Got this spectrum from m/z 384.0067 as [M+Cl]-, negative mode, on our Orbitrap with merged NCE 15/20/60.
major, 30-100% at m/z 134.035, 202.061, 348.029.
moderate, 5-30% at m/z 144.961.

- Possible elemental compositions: C14H8F5NO4 (-0.1 ppm), C12H13FNO8P (+2.9 ppm), C16H13Cl2N3O2 (-3.4 ppm), C15H4F5N5 (-4.0 ppm); 62 CHNOPSFCl formulas within 5 ppm
- Molecular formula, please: C16H13Cl2N3O2
- Assign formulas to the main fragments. 348.029 C16H12Cl2N3O2-, 202.061 C10H8N3O2-, 144.961 C6H3Cl2-, 134.035 C6H4N3O-
- What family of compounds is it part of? Benzenoids > Benzene and substituted derivatives > Benzoic acids and derivatives
- Deduced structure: O=C(Nc1ccnc(NC(=O)C2CC2)c1)c1c(Cl)cccc1Cl
